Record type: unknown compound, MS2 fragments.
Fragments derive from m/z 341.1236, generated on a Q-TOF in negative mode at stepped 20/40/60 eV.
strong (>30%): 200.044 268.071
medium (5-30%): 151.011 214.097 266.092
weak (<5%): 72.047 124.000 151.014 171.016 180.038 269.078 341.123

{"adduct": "[M-H]-", "formula": "C15H17F3N4O2", "name": "2-{1-[3-cyano-6-(trifluoromethyl)pyridin-2-yl]-3-hydroxypiperidin-3-yl}-N-methylacetamide", "smiles": "CNC(=O)CC1(O)CCCN(c2nc(C(F)(F)F)ccc2C#N)C1"}
